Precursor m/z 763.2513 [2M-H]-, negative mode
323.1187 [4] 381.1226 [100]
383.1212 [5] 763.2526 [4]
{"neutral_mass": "382.1295", "formula": "C18H23ClN2O5", "instrument": "Bruker timsTOF Pro 2", "collision_energy": "20 eV", "ccs": "259.9"}
